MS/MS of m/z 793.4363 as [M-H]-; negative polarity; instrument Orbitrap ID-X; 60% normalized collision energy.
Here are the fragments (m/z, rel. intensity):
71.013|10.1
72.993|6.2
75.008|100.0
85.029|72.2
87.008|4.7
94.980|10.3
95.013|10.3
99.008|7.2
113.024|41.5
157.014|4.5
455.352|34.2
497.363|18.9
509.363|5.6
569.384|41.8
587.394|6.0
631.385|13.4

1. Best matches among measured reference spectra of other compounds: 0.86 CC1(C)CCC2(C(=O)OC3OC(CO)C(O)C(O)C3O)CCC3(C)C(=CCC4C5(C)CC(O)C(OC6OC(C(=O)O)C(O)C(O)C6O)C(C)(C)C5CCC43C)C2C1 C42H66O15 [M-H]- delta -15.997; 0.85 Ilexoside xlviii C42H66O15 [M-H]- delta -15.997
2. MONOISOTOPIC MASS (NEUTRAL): 794.4453
3. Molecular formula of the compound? C42H66O14
4. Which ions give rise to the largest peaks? 569.384 C35H53O6-, 455.352 C30H47O3-, 113.024 C5H5O3-, 85.029 C4H5O2-, 75.008 C2H3O3-
5. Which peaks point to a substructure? 113.024 = hexuronic-acid or hexose ring fragment
6. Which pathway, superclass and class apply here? Terpenoids; Triterpenoids
7. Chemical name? Wedelin
8. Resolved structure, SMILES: CC1(C)CCC2(C(=O)OC3OC(CO)C(O)C(O)C3O)CCC3(C)C(=CCC4C5(C)CCC(OC6OC(C(=O)O)C(O)C(O)C6O)C(C)(C)C5CCC43C)C2C1
9. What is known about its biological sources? Panax japonicus, Chenopodium quinoa, among others
